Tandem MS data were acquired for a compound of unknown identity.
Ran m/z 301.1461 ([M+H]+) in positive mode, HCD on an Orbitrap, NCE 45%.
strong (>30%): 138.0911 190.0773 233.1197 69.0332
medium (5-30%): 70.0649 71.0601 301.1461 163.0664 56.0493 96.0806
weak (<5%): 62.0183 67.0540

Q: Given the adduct [M+H]+, what is the neutral mass? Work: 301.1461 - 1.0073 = 300.1388 Da.
Candidates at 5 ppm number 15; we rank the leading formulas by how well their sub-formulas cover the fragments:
C16H17FN4O +0.6 ppm, 99%
C14H22FN2O2P -4.9 ppm, 99%
C9H25N4O3PS +1.1 ppm, 70%
C8H21FN6O3S +2.8 ppm, 70%
C13H18F2N4O2 -3.2 ppm, 57%
Parsimony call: C16H17FN4O (+0.6 ppm, RDBE 10) beats C14H22FN2O2P, which covers the fragments equally but needs more heteroatom kinds.
Working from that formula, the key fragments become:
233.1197 C12H14FN4+, loss of C4H4O
190.0773 C10H9FN3+, loss of C6H9NO
138.0911 C8H12NO+, loss of C8H6FN3
96.0806 C6H10N+, loss of C10H8FN3O
70.0649 C4H8N+, loss of C12H10FN3O
69.0332 C4H5O+, loss of C12H13FN4
56.0493 C3H6N+, loss of C13H12FN3O
Hence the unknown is O=C(C1CC1)N1CCN(c2ncnc3ccc(F)cc23)CC1, corresponding to C16H17FN4O.
